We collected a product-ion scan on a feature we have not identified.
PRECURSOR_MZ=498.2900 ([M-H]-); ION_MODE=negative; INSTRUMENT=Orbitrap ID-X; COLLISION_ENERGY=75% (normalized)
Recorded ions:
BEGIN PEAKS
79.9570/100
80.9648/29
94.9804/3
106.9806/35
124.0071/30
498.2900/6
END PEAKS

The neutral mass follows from [M-H]- as 498.2900 + 1.0073 = 499.2973 Da.
Formula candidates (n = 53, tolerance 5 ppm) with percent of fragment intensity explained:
C19H45N7O4S2 -0.3 ppm, 100%
C26H45NO6S +1.0 ppm, 100%
C23H46FNO7S -1.3 ppm, 100%
C24H47F2NO3S2 +1.5 ppm, 100%
C21H46ClN5O4S +2.7 ppm, 100%
Coverage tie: C26H45NO6S and C19H45N7O4S2. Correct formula C26H45NO6S, mass error +1.0 ppm, RDBE 5.
Breaking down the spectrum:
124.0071 C2H6NO3S-, loss of C24H38O3; taurine
106.9806 C2H3O3S-, loss of C24H41NO3
80.9648 HO3S-, loss of C26H43NO3
79.9570 O3S-, loss of C26H44NO3; SO3 radical anion
Compound: CC(CCC(=O)NCCS(=O)(=O)O)C1CCC2C3C(O)CC4CC(O)CCC4(C)C3CCC12C; Formula: C26H45NO6S
Predicted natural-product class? Terpenoids; Steroids
